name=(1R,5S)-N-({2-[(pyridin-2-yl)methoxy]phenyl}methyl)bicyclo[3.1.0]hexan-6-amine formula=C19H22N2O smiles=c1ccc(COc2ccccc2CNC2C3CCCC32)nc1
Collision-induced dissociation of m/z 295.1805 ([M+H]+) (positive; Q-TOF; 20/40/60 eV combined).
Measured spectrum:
65.039 [0.037]; 92.050 [0.423]; 130.066 [0.034]; 154.065 [0.064]; 155.072 [0.035]; 156.080 [0.035]; 167.074 [0.026]; 168.081 [0.058]; 170.097 [0.136]; 180.080 [0.034]; 181.088 [0.021]; 183.068 [0.080]; 196.076 [0.051]; 198.092 [1.000]; 295.181 [0.134]
CCS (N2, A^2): 168.2
